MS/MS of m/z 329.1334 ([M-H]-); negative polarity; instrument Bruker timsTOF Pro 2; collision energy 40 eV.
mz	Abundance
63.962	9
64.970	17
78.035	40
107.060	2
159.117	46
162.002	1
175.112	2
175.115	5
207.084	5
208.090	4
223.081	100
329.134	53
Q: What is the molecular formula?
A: C18H22N2O2S
Q: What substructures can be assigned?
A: sulfonamide; benzene ring; pyridine
Q: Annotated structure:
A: O=S(=O)(NCc1ccncc1)c1ccc(C2CCCCC2)cc1
